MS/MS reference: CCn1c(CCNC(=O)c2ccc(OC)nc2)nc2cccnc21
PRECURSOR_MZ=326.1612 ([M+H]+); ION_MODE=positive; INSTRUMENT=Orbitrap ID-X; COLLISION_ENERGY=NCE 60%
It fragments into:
146.0711 100 C8H8N3+
174.1026 60 C10H12N3+
136.0391 41 C7H6NO2+
162.0774 10
95.0126 7
108.0442 7 C6H6NO+
135.0663 5
310.1315 3
80.0493 3 C5H6N+
